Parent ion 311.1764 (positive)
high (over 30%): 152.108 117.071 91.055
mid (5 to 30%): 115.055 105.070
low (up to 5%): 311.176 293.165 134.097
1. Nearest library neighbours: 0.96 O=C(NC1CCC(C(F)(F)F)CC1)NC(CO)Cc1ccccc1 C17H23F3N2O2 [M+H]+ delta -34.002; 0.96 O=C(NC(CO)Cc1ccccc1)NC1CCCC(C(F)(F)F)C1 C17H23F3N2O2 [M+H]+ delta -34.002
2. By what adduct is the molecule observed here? [M+H]+
3. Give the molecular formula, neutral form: C19H22N2O2
4. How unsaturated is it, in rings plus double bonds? 10
5. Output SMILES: O=C(NC(CO)Cc1ccccc1)NC1Cc2ccccc2C1
6. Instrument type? Bruker timsTOF Pro 2
7. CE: 20/40/60 eV combined
8. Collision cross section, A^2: 173.4
